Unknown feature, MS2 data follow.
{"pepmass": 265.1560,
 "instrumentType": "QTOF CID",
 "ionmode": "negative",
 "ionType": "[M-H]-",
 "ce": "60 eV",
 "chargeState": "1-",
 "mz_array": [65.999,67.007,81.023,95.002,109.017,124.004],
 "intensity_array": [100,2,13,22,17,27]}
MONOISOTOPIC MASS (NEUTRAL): 266.1630. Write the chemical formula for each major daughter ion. 124.004 C5H2NO3-; 109.017 C5H3NO2-; 95.002 C4HNO2-; 81.023 C4H3NO-; 65.999 C3NO-. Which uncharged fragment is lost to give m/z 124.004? C9H19N. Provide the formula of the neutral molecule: C14H22N2O3. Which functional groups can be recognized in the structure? ester; methoxy; tertiary amine; pyrrolidine. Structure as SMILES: COC(=O)c1cnoc1CN1CCCC1C(C)(C)C.
